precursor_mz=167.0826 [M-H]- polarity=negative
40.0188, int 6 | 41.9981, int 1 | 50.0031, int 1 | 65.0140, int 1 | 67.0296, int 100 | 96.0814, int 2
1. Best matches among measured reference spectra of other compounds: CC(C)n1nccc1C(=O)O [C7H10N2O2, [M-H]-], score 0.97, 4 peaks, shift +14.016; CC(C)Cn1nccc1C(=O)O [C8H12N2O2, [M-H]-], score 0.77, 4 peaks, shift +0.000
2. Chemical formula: C8H12N2O2
3. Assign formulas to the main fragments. 67.0296 C3H3N2-
4. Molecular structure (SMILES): CCC(C)n1nccc1C(=O)O
5. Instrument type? Orbitrap ID-X
6. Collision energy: 60% (normalized)
